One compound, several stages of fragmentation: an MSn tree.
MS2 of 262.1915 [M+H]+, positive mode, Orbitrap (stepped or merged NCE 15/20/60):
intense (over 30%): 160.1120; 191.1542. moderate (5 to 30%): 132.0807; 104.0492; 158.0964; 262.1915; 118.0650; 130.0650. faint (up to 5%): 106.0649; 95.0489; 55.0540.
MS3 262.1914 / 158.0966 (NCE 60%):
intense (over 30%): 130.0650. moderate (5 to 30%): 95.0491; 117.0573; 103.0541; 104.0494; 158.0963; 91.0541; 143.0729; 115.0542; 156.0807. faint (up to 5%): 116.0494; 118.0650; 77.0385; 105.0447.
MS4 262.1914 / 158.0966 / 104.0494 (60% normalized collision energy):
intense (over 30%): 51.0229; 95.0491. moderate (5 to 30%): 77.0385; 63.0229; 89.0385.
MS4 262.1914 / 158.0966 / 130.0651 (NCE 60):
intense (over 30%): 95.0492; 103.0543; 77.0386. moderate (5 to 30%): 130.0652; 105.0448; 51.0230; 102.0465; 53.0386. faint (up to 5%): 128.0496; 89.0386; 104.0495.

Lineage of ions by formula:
C15H24N3O+, minus C4H12N2O gives C11H12N+, minus C4H6 gives C7H6N+
C15H24N3O+, minus C4H12N2O gives C11H12N+, minus C2H4 gives C9H8N+
{"formula": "C15H23N3O", "smiles": "CCNC(=O)N(C)C1CCCN(c2ccccc2)C1"}
